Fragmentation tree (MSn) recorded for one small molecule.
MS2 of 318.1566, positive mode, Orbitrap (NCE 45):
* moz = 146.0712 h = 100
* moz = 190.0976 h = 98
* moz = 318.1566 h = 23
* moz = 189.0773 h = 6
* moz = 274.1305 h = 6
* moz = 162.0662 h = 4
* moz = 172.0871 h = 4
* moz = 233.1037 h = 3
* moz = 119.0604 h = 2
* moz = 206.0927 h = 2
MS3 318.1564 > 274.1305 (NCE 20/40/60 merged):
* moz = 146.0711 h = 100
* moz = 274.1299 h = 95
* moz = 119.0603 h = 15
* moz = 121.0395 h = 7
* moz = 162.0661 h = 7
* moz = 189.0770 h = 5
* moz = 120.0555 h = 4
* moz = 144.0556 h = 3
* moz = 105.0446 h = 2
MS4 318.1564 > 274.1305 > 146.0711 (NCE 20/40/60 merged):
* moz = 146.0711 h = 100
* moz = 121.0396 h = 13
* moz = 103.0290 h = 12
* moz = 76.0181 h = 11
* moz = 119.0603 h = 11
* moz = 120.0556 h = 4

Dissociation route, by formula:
C15H20N5O3+ -(C2H4O)-> C13H16N5O2+
{"adduct": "[M+H]+", "formula": "C15H19N5O3", "name": "3-[2-(MORPHOLIN-4-YL)PYRIDIN-4-YL]-N-(PROPAN-2-YL)-1,2,4-OXADIAZOLE-5-CARBOXAMIDE", "smiles": "C(=O)(NC(C)C)c1nc(-c2ccnc(N3CCOCC3)c2)no1"}
